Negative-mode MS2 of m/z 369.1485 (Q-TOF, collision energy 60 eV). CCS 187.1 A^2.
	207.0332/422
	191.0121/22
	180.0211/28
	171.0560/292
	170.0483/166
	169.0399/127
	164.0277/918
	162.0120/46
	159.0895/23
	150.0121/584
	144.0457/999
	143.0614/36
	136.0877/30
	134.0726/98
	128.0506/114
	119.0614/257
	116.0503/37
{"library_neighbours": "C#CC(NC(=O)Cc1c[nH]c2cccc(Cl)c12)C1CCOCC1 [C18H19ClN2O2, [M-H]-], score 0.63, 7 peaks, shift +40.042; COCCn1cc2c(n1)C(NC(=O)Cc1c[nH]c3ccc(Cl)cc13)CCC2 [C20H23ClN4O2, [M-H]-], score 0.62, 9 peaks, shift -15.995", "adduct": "[M-H]-", "candidate_formulas": "C20H23ClN4O (-0.7 ppm), C17H24ClFN4O2 (-3.8 ppm), C15H29ClFN2O3P (-8.3 ppm), C18H24F2N2O2S (+8.4 ppm); 86 CHNOPSFCl formulas within 10 ppm", "formula": "C20H23ClN4O", "fragments": "207.0332 C10H8ClN2O-, 171.0560 C10H7N2O-, 164.0277 C9H7ClN-, 150.0121 C8H5ClN-, 119.0614 C7H7N2-", "smiles": "CC(C)n1cc2c(n1)C(NC(=O)Cc1c[nH]c3cccc(Cl)c13)CCC2"}
